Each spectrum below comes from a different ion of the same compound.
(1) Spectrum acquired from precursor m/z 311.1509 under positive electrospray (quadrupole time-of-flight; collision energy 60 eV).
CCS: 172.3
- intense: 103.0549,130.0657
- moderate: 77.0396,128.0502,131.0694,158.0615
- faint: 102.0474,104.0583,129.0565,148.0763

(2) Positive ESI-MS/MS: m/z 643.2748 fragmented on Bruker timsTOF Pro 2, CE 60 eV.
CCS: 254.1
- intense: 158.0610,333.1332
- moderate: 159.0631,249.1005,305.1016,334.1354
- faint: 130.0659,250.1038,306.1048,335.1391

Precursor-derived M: 310.1436 from 311.1509 as [M+H]+, 310.1428 from 643.2748 as [2M+Na]+.
FORMULA: C17H18N4O2
FRAGMENTS: from the [M+H]+ precursor, 158.0615 C10H8NO+; 130.0657 C9H8N+; 128.0502 C9H6N+; 77.0396 C6H5+
SMILES: Cc1nc(C2(NC(=O)c3cccc4c3ccn4C)CCC2)no1
